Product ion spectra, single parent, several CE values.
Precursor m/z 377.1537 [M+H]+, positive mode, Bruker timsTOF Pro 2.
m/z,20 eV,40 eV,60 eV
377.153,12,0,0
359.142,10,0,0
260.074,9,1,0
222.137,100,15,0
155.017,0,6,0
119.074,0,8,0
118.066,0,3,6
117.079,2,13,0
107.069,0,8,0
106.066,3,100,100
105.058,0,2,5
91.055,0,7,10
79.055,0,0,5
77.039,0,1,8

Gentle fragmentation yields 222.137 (C12H18N2O2+) as the main ion, while stronger fragmentation makes 106.066 (C7H8N+) the main ion.
{"fragments": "359.142 C19H23N2O3S+; 222.137 C12H18N2O2+; 117.079 C5H11NO2+; 106.066 C7H8N+", "formula": "C19H24N2O4S", "smiles": "Cc1ccc(S(=O)(=O)N(CCC(=O)NCC(C)O)c2ccccc2)cc1"}
